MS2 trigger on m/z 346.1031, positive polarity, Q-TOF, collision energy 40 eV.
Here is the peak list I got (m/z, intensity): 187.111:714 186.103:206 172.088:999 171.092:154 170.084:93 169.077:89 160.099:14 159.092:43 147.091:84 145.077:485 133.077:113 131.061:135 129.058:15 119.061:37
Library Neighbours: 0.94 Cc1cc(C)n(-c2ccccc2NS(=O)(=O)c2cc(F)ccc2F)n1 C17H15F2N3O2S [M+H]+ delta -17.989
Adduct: [M+H]+
Formula: C17H16FN3O2S
Fragments: 170.084 C11H10N2+, 159.092 C10H11N2+
Groups: aniline nitrogen, sulfonamide, benzene ring, pyrazole, aryl fluoride
Smiles: Cc1cc(C)n(-c2ccccc2NS(=O)(=O)c2ccccc2F)n1
